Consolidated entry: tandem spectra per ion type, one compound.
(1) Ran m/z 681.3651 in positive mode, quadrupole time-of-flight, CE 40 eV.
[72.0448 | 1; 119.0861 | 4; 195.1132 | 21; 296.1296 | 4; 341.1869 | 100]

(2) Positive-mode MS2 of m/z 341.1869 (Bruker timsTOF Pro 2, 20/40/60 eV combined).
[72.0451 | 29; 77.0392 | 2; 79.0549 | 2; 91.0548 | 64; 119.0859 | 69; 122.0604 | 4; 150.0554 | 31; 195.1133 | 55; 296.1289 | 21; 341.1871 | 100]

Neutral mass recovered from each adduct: 340.1789 from 681.3651 as [2M+H]+; 340.1796 from 341.1869 as [M+H]+.
Q: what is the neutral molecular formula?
C20H24N2O3
Identify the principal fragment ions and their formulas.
from the [M+H]+ precursor, 195.1133 C10H15N2O2+; 150.0554 C8H8NO2+; 119.0859 C9H11+; 91.0548 C7H7+; 72.0451 C3H6NO+
What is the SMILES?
COc1cc(C(=O)N(C)C)ccc1NC(=O)C(C)(C)c1ccccc1
